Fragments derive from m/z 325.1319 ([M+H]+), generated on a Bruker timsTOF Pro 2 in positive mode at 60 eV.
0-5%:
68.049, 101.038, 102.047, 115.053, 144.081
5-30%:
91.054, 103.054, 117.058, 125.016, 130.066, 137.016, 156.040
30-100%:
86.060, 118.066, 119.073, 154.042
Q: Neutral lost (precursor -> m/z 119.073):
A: C8H13ClNO3
Q: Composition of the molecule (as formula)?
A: C16H21ClN2O3
Q: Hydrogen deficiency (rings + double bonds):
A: 7
Q: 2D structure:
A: C1(C(=O)N2CC(c3ccccc3Cl)OCC2C)CNCCO1
Q: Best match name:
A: 2-(2-chlorophenyl)-5-methyl-4-(morpholine-2-carbonyl)morpholine
